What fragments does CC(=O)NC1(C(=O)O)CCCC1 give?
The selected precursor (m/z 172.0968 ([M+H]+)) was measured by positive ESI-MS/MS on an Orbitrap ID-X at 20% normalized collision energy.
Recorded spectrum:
- > 30 %: 84.0804 [C5H10N+] / 130.0859 [C6H12NO2+] / 126.0910 [C7H12NO+]
- ≤ 5 %: 154.0858 [C8H12NO2+] / 172.0965 [C8H14NO3+]
